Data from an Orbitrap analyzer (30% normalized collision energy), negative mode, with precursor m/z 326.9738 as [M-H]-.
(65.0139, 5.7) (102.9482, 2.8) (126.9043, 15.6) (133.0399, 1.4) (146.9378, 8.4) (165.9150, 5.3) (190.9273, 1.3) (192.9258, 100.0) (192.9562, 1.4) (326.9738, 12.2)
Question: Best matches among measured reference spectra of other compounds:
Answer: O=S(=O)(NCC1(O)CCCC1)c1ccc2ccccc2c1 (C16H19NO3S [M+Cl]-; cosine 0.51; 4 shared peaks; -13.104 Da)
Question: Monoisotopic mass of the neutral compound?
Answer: 327.9821
Question: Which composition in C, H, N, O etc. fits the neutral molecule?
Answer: C10H9IN4O
Question: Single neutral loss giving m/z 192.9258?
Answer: C7H6N2O
Question: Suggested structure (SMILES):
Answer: O=C(NCc1ccccn1)c1[nH]ncc1I
